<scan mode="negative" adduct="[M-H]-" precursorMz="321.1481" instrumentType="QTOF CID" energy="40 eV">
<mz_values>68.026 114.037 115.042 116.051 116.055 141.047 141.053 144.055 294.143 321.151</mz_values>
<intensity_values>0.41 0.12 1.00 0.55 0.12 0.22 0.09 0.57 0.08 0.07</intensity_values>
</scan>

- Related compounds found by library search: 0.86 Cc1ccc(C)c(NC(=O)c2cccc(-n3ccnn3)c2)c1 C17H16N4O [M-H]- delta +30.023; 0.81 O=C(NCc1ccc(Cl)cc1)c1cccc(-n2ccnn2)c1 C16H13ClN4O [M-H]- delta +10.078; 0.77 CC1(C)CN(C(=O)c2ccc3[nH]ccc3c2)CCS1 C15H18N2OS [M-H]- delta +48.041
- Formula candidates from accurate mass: C16H22F4O2 (-0.7 ppm), C14H27FN2OS2 (+1.5 ppm), C17H18N6O (+3.6 ppm); 37 CHNOPSFCl formulas within 10 ppm
- So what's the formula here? C17H18N6O
- Which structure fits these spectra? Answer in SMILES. CN(C)c1ncccc1CNC(=O)c1cccc(-n2ccnn2)c1
